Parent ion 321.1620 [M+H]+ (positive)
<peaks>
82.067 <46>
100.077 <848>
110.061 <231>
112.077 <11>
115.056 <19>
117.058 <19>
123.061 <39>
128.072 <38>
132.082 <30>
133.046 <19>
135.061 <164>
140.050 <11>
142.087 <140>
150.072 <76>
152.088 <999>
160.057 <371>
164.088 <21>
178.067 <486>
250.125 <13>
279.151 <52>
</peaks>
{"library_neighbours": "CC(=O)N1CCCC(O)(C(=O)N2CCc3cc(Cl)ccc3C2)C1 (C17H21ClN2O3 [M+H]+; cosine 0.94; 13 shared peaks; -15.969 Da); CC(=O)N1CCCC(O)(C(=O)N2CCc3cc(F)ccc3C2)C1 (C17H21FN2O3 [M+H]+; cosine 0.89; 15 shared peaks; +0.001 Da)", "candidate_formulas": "C9H23ClF2N6O2 (+2.5 ppm), C17H21FN2O3 (+3.4 ppm), C17H21F5 (-5.1 ppm), C14H25FN2O3S (-7.1 ppm), C12H19F3N6O (-7.9 ppm); 36 CHNOPSFCl formulas within 10 ppm", "formula": "C17H21FN2O3", "precursor_ion": "C17H22FN2O3+", "fragments": "178.067 C10H9FNO+, 160.057 C10H7FN+, 152.088 C9H11FN+, 135.061 C9H8F+, 100.077 C5H10NO+", "groups": "amide, alcohol, benzene ring, piperidine, aryl fluoride", "smiles": "C1CCN(C(C)=O)CC1(O)C(=O)N1CCc2cccc(F)c2C1", "instrument": "Bruker timsTOF Pro 2", "collision_energy": "40 eV", "ccs": "170.7"}
